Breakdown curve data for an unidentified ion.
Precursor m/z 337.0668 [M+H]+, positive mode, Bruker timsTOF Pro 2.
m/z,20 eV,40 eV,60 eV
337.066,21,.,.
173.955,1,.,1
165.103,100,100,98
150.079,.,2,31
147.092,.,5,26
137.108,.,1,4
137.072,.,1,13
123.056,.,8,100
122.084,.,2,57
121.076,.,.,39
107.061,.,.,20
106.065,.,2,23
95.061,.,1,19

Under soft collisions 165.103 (C9H13N2O+) leads; under hard collisions 123.056 (C6H7N2O+) leads.
Fragments: 165.103 C9H13N2O+; 150.079 C8H10N2O+; 147.092 C9H11N2+; 123.056 C6H7N2O+; 122.084 C7H10N2+; 121.076 C7H9N2+; 106.065 C7H8N+; 95.061 C5H7N2+
Formula: C14H17BrN4O
Smiles: Cn1cc(C(=O)Nc2ccncc2Br)c(C(C)(C)C)n1
